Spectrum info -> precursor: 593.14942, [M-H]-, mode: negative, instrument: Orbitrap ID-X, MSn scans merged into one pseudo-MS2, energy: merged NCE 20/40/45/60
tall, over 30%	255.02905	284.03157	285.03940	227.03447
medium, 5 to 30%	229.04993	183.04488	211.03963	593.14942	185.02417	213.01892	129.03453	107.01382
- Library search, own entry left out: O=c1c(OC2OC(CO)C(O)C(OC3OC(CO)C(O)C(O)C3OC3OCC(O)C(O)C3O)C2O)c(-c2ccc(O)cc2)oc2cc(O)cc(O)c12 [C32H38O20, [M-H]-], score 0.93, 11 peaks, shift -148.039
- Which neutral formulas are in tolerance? C16H31F4N4O13P (+0.9 ppm), C25H29F3O13 (+1.1 ppm), C27H30O15 (-3.0 ppm), C28H22N10O4S (+3.5 ppm); 453 CHNOPSFCl formulas within 5 ppm
- From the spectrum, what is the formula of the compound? C27H30O15
- Peak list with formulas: 285.03940 C15H9O6-, 284.03157 C15H8O6-, 255.02905 C14H7O5-
- How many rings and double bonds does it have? 13
- Structure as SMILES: CC1OC(OCC2OC(Oc3c(-c4ccc(O)cc4)oc4cc(O)cc(O)c4c3=O)C(O)C(O)C2O)C(O)C(O)C1O
- Known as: Nicotiflorin
- Natural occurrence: Ginkgo biloba, Camellia sinensis and 136 more
